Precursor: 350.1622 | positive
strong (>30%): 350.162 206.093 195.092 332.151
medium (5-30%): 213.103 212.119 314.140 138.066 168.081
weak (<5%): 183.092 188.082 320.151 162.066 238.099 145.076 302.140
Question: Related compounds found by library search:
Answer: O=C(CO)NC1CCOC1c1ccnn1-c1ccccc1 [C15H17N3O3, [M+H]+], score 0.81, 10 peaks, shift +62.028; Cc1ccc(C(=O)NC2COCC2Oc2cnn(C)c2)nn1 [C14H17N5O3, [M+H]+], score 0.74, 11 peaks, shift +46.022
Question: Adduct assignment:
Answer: [M+H]+
Question: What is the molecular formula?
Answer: C19H19N5O2
Question: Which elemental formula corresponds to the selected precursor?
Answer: C19H20N5O2+
Question: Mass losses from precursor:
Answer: H2O (water) to 332.151
Question: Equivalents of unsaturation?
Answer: 13
Question: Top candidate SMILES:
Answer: Cc1cc(C(=O)NC2CCOC2c2ccnn2-c2ccccc2)ncn1
Question: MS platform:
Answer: Bruker timsTOF Pro 2
Question: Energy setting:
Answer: 20 eV
Question: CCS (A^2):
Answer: 182.8
